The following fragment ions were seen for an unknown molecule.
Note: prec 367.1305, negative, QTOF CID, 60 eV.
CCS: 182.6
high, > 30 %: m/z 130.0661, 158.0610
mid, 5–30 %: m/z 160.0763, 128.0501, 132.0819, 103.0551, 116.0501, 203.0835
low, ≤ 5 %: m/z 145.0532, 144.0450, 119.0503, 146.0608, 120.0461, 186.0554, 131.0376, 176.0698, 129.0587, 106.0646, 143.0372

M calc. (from [M-H]-): 367.1305 + 1.0073 = 368.1378 Da
Mass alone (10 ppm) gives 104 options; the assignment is C20H20N2O5, error +1.5 ppm, RDBE 12.
Main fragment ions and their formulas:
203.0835 C11H11N2O2-, loss of C9H8O3
160.0763 C10H10NO-, loss of C10H9NO4
158.0610 C10H8NO-, loss of C10H11NO4
145.0532 C9H7NO-, loss of C11H12NO4
132.0819 C9H10N-, loss of C11H9NO5
130.0661 C9H8N-, loss of C11H11NO5
128.0501 C9H6N-, loss of C11H13NO5
116.0501 C8H6N-, loss of C12H13NO5
103.0551 C8H7-, loss of C12H12N2O5
Fragment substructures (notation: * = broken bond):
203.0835 *NC(=O)C1CC(=O)N(C)c2ccccc21
160.0763 *C1CC(=O)N(C)c2ccccc21
158.0610 *C1CC(=O)N(C)c2ccccc21
145.0532 *C1CC(=O)N(*)c2ccccc21
Formula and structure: C20H20N2O5; COc1ccc(CNC(=O)C2CC(=O)N(C)c3ccccc32)cc1C(=O)O
Stereochemistry: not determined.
